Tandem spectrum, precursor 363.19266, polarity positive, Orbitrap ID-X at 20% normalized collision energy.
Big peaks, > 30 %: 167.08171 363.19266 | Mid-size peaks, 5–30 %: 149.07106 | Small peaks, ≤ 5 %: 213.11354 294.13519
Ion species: [M+H]+. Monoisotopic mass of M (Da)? 362.1855. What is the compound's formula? C20H22N6O. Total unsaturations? 13. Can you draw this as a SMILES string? Cn1nc(C(=O)Nc2nc3ccccc3nc2N2CCCC2)cc1C1CC1.
